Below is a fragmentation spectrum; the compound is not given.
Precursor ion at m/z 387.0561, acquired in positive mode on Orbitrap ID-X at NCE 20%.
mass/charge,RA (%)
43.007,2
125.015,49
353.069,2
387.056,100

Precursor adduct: [M+H]+
MolecularFormula: C19H15ClN2O3S
Structure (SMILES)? O=c1c(SCc2cccc(Cl)c2)nccn1-c1ccc2c(c1)OCCO2
